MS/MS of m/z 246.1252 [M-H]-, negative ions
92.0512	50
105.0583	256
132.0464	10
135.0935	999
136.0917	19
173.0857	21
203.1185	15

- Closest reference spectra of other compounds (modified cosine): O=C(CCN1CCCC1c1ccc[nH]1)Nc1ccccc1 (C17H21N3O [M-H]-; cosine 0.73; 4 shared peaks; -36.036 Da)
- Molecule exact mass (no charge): 247.1321
- Identify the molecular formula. C13H17N3O2
- Detected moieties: amide, secondary amine, benzene ring
- Canonical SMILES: CNCc1cccc(NC(=O)C2(C(N)=O)CC2)c1
- MS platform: Bruker timsTOF Pro 2
- Collision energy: 40 eV
- Collision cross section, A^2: 163.0
